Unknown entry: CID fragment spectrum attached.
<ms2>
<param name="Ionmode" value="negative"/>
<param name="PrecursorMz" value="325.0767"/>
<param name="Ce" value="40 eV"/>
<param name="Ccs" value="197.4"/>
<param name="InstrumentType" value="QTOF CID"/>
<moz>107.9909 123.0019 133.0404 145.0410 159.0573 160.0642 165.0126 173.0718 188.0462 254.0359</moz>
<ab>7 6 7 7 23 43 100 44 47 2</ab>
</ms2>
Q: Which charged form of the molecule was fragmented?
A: [M-H]-
Q: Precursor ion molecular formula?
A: C16H13N4O2S-
Q: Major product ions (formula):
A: 173.0718 C10H9N2O-, 165.0126 C7H5N2OS-, 160.0642 C9H8N2O-, 159.0573 C9H7N2O-, 145.0410 C8H5N2O-, 133.0404 C7H5N2O-, 123.0019 C5H3N2S-
Q: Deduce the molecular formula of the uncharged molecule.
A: C16H14N4O2S
Q: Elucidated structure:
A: Cc1[nH]c(=O)c(C#N)c(C)c1CCc1nc(-c2ccsc2)no1
Q: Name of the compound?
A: 4,6-dimethyl-2-oxo-5-{2-[3-(thiophen-3-yl)-1,2,4-oxadiazol-5-yl]ethyl}-1,2-dihydropyridine-3-carbonitrile
